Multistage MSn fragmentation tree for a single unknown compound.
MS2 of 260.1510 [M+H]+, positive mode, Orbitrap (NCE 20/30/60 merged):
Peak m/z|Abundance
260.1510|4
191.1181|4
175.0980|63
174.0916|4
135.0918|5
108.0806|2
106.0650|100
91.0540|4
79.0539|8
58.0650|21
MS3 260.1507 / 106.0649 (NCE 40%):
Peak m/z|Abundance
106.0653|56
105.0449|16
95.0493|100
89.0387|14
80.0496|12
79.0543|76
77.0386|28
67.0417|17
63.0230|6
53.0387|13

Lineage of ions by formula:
C13H18N5O+, minus C6H10N4O gives C7H8N+
Q: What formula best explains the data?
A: C13H17N5O
Q: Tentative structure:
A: CC(CN)C(=O)Nc1cccc(Cn2cncn2)c1
Q: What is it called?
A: 3-amino-2-methyl-N-{3-[(1H-1,2,4-triazol-1-yl)methyl]phenyl}propanamide
